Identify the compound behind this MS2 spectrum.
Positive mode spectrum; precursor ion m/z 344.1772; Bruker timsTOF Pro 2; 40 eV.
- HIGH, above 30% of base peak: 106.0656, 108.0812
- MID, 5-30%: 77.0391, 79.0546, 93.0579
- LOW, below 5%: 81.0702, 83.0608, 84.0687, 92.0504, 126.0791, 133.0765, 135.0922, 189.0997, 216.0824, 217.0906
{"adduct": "[M+H]+", "neutral_mass": "343.1696", "precursor_ion": "C19H23FN3O2+", "fragments": "135.0922 C8H11N2+, 126.0791 C6H10N2O+, 108.0812 C7H10N+, 106.0656 C7H8N+, 93.0579 C6H7N+, 79.0546 C6H7+, 77.0391 C6H5+", "diagnostic_ions": "77.0391 = phenyl", "formula": "C19H22FN3O2", "rdbe": "10", "groups": "amide, tertiary amine, benzene ring, pyridine, piperazine, aryl fluoride", "smiles": "C1CN(Cc2cncc(C)c2)CCN1C(=O)COc1ccc(F)cc1"}
